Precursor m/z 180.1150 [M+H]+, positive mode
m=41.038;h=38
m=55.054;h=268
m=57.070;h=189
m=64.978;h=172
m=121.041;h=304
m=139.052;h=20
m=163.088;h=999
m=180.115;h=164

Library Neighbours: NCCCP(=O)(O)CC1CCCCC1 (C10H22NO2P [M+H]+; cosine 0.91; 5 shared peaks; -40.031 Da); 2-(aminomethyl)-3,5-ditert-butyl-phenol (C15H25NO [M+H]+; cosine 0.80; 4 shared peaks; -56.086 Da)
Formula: C7H18NO2P
Smiles: CCCCP(=O)(O)CCCN
Instrument: Orbitrap ID-X
Collision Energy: stepped or merged NCE 20/30/60
